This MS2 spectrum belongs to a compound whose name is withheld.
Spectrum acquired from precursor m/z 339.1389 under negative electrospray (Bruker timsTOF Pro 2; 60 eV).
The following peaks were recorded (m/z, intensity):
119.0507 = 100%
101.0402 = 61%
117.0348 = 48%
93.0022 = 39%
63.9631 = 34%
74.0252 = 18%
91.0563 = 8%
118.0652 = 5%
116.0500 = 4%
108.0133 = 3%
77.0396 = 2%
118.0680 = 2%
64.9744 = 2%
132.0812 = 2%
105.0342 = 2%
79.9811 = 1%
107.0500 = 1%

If [M-H]- is correct, the neutral compound is 339.1389 + 1.0073 = 340.1462 Da.
59 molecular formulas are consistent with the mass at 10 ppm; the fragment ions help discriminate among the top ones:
C14H18F2N6O2 +0.7 ppm, 89%
C16H24N2O4S +1.5 ppm, 99%
C17H17FN6O +4.1 ppm, 89%
C16H24N2O4S explains m/z 63.9631 as O2S-, a fragment for which C14H18F2N6O2 has no subformula.
The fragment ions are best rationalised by C16H24N2O4S (delta +1.5 ppm, RDBE 6).
Peak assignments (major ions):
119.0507 C8H7O-, loss of C8H16N2O3S
117.0348 C8H5O-, loss of C8H18N2O3S
101.0402 C8H5-, loss of C8H18N2O4S
93.0022 C2H5O2S-, loss of C14H18N2O2
63.9631 O2S-, loss of C16H23N2O2
These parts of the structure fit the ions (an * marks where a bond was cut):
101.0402 *CC(*)c1ccccc1
93.0022 *S(=O)(=O)CC
Here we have N-[2-(5,5-dimethyl-2-phenylmorpholin-4-yl)-2-oxoethyl]ethane-1-sulfonamide, C16H24N2O4S, whose SMILES is CCS(=O)(=O)NCC(=O)N1CC(c2ccccc2)OCC1(C)C.
